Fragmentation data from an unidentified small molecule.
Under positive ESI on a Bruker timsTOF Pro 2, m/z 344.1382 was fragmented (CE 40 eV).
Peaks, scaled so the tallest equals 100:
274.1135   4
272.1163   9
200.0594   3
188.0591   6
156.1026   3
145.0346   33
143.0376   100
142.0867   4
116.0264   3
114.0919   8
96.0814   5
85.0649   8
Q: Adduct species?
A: [M+H]+
Q: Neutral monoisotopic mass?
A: 343.1299
Q: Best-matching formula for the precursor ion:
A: C15H23ClN3O4+
Q: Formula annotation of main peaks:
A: 272.1163 C12H19ClN3O2+, 143.0376 C6H8ClN2+, 85.0649 C5H9O+
Q: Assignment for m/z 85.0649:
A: C5H9O+
Q: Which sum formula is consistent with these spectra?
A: C15H22ClN3O4
Q: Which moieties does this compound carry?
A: carboxylic acid; amide; pyrazole; aryl chloride
Q: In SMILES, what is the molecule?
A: O=C(Cn1nc(C)c(Cl)c1C)N(CCC(=O)O)CC1CCCO1
